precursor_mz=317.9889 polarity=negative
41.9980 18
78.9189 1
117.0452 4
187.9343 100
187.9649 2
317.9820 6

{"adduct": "[M-H]-", "formula": "C13H10BrN3O2", "fragments": "187.9343 C5H3BrNO2-; 117.0452 C7H5N2-; 41.9980 CNO-", "diagnostic_ions": "41.9980 = cyanate", "rdbe": "10", "name": "5-BROMO-N-[(1H-INDAZOL-3-YL)METHYL]FURAN-2-CARBOXAMIDE", "smiles": "O=C(NCc1[nH]nc2ccccc12)c1ccc(Br)o1", "instrument": "Orbitrap ID-X", "collision_energy": "NCE 20"}
